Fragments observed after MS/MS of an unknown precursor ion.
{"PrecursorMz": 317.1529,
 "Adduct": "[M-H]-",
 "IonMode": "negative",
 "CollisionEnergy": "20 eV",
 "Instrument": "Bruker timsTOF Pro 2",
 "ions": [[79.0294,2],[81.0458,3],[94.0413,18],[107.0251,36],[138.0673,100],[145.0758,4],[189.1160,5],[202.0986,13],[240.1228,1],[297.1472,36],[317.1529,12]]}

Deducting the [M-H]- adduct from the precursor gives 317.1529 + 1.0073 = 318.1602 Da.
10 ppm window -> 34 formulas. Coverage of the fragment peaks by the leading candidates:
C15H19FN6O -0.8 ppm, 100%
C12H20F2N6O2 -4.4 ppm, 94%
C13H24FN4O2P -6.0 ppm, 94%
Fragment-based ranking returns C15H19FN6O; error = -0.8 ppm, RDBE = 9.
Annotated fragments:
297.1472 C15H17N6O-, loss of hydrogen fluoride (FH)
202.0986 C11H12N3O-, loss of C4H6FN3
145.0758 C9H9N2-, loss of C6H9FN4O
138.0673 C6H8N3O-, loss of C9H10FN3
107.0251 C5H3N2O-, loss of C10H15FN4
94.0413 C4H4N3-, loss of C11H14FN3O
81.0458 C4H5N2-, loss of C11H13FN4O
For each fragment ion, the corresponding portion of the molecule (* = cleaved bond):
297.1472 *C1CC(CN(C)C(=O)Cc2ccn[nH]2)N(c2cccnn2)C1
138.0673 *N(C)C(=O)Cc1ccn[nH]1
107.0251 *C(=O)Cc1ccn[nH]1
94.0413 *N(*)c1cccnn1
Record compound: N-{[(2S,4S)-4-fluoro-1-(pyridazin-3-yl)pyrrolidin-2-yl]methyl}-N-methyl-2-(1H-pyrazol-5-yl)acetamide [C15H19FN6O] C1C(F)CC(CN(C)C(=O)Cc2ccn[nH]2)N1c1cccnn1
